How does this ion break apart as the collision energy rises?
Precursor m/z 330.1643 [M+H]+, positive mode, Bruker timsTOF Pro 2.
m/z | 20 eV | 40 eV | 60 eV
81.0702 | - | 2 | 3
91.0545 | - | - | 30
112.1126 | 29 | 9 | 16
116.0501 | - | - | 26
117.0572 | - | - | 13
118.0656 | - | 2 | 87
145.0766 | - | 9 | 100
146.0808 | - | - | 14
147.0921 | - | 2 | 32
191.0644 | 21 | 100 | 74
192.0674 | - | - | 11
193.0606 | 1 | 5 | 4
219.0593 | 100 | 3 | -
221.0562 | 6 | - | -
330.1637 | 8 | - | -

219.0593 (C11H11N2OS+) dominates at low energy and 145.0766 (C9H9N2+) at high energy.
FRAGMENTS: 219.0593 C11H11N2OS+; 191.0644 C10H11N2S+; 147.0921 C9H11N2+; 145.0766 C9H9N2+; 118.0656 C8H8N+; 116.0501 C8H6N+; 112.1126 C7H14N+; 91.0545 C7H7+
FORMULA: C18H23N3OS
SMILES: CCN(C(=O)CSc1nc(C)c(C)c(C)c1C#N)C1=CCCC1
